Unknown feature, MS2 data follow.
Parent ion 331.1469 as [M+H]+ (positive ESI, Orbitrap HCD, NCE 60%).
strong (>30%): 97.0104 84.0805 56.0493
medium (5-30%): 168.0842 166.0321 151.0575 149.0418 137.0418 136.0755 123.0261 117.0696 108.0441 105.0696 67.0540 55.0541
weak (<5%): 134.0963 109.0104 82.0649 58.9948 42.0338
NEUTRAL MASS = 330.1402
PRECURSOR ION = C18H23N2O2S+
DIAGNOSTIC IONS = 84.0805 = tetrahydropyridinium (piperidine type)
FORMULA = C18H22N2O2S
NAME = N-(4-ethoxyphenyl)-4-(thiophen-2-yl)piperidine-1-carboxamide
SMILES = C(=O)(Nc1ccc(OCC)cc1)N1CCC(c2cccs2)CC1
